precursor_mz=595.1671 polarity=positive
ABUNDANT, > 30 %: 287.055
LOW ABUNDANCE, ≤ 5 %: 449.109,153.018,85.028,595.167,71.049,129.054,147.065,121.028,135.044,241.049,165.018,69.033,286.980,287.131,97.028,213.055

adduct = [M+H]+
candidate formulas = C35H28F2N2OS2 (-2.2 ppm), C27H30O15 (+2.3 ppm), C23H36Cl2N6O4S2 (-3.1 ppm), C32H26N4O6S (+4.2 ppm); 444 CHNOPSFCl formulas within 5 ppm
formula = C27H30O15
rdbe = 13
instrument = Orbitrap ID-X
collision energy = NCE 15/20/30/60 merged
